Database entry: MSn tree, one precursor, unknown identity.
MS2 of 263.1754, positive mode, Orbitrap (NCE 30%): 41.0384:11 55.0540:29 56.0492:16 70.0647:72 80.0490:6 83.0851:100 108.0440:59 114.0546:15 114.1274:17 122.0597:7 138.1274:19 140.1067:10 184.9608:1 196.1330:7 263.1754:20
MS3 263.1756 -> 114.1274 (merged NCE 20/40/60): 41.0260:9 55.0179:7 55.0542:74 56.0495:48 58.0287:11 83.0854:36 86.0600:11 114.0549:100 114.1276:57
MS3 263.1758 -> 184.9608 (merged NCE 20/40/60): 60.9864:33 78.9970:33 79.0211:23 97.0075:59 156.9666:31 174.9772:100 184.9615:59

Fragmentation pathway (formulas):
C15H23N2O2+ -(C8H7NO2)-> C7H16N+
What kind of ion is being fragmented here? [M+H]+. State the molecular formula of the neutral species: C15H22N2O2. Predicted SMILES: CN(CC1CCCC1)C(=O)Cc1cc(C2CC2)no1.
